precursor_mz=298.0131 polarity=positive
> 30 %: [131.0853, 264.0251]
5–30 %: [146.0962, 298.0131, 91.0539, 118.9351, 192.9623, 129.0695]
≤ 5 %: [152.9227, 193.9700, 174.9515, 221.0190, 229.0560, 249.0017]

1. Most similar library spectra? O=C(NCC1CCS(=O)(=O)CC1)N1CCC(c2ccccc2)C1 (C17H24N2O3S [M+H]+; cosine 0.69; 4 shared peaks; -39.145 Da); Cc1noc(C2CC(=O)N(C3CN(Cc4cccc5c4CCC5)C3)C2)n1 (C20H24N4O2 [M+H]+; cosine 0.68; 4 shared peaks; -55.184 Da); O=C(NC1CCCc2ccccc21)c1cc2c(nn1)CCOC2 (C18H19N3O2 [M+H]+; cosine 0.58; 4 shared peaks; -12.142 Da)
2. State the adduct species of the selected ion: [M+H]+
3. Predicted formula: C13H12ClNOS2
4. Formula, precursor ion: C13H13ClNOS2+
5. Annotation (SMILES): CC1c2ccccc2CCN1c1ssc(=O)c1Cl
6. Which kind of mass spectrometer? Orbitrap ID-X
7. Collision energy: 30% (normalized)
